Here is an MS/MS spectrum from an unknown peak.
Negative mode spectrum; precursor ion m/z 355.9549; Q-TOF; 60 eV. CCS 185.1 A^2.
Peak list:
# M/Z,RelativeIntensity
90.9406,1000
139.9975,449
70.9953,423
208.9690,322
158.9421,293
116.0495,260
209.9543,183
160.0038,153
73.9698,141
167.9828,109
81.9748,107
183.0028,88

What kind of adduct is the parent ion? [M-H]-. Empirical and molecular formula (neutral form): C10H7ClF3N3O2S2. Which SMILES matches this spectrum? Cc1csc(C(NC(=O)c2snc(O)c2Cl)C(F)(F)F)n1.
